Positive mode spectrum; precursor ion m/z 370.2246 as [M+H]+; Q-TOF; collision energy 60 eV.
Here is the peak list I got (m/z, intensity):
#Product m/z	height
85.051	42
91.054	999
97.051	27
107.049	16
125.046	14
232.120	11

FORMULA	C20H27N5O2
FRAGMENTS	91.054 C7H7+, 85.051 C2H5N4+
RDBE	10
GROUPS	amide; benzene ring
SMILES	CC1(C)CCCC(C(=O)Nc2ncn(CC(=O)NCc3ccccc3)n2)C1
